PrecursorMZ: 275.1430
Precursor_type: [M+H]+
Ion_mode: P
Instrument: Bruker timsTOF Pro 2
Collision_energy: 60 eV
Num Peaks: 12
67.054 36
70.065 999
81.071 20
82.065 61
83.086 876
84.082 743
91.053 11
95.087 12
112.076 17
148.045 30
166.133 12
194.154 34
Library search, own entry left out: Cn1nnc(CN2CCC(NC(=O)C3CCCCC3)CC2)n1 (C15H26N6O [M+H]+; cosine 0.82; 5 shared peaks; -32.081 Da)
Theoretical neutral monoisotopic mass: 274.1351
What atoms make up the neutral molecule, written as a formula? C12H22N2O3S
functional_groups: amide, sulfonamide, pyrrolidine
Output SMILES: C1(C(=O)N2CCCC2CS(N)(=O)=O)CCCCC1
